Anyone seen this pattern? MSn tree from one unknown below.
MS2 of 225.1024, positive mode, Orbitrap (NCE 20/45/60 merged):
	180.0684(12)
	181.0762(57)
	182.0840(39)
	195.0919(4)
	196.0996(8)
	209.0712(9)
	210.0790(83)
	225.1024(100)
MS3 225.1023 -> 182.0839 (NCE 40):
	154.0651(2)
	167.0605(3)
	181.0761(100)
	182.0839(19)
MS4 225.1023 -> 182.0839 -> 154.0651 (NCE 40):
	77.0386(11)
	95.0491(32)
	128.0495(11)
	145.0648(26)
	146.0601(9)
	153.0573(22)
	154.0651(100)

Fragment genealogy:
C14H13N2O+ -(C2H3O)-> C12H10N2+ -(CH2N)-> C11H8N+
adduct: [M]+
formula: C14H13N2O+
smiles: COc1cccc2c1nc1ccccc1[n+]2C
name: 1-methoxy-5-methylphenazin-5-ium
